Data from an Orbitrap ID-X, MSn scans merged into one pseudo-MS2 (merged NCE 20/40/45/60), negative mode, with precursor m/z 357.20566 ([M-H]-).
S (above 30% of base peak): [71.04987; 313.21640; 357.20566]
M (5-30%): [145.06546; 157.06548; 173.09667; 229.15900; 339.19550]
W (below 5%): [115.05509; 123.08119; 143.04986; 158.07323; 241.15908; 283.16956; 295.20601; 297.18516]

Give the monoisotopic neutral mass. 358.2144. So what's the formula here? C22H30O4. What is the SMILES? CC12CCC(=O)C=C1C=CC1C2CCC2(C)C1CCC2(O)CCC(=O)O. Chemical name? Canrenoic acid.
